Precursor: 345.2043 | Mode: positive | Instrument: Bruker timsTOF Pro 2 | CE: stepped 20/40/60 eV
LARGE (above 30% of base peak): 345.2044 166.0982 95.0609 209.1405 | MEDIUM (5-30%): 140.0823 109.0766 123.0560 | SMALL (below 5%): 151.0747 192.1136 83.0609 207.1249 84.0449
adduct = [M+H]+
formula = C17H24N6O2
smiles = COc1cc(C)nc(N2CCN(C(=O)CCc3cnn(C)c3)CC2)n1
